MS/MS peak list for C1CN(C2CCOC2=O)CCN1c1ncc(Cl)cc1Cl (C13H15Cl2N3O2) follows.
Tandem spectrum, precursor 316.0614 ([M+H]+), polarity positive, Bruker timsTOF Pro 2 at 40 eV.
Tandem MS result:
70.0649=56; 72.0444=96; 100.0395=227; 100.0759=74; 128.0710=92; 145.9560=44; 153.0217=82; 154.0290=44; 161.9875=45; 162.9827=61; 186.9828=82; 188.9986=999; 213.9939=46; 215.0142=113; 229.0170=97
CCS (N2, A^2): 164.4
